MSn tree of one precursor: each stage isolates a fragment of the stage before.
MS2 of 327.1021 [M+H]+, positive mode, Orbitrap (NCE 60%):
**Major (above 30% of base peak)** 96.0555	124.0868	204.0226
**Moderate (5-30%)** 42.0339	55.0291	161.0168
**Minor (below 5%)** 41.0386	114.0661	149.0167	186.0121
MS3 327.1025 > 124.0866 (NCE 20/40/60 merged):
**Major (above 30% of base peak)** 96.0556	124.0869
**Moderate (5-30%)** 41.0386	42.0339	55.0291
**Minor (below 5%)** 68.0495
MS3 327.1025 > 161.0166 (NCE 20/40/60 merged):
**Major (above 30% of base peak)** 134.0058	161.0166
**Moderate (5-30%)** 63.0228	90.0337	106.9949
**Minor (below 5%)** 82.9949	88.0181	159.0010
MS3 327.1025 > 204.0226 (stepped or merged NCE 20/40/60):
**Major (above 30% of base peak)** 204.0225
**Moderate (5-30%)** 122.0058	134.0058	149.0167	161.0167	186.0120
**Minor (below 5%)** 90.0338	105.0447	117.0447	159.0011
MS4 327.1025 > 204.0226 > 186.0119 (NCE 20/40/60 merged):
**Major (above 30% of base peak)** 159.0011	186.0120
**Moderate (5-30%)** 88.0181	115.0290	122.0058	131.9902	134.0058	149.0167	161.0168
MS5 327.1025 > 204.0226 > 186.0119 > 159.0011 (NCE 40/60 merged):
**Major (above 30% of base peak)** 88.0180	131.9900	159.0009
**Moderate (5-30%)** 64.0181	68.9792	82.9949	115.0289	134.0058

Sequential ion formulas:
C15H15N6OS+ -(C9H5N3OS)-> C6H10N3+
C15H15N6OS+ -(C6H9N3)-> C9H6N3OS+ -(H2O)-> C9H4N3S+ -(CHN)-> C8H3N2S+
Proposed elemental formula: C15H14N6OS. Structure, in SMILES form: CCn1nc(C)c(Cn2cnc3c(sc4ncccc43)c2=O)n1.
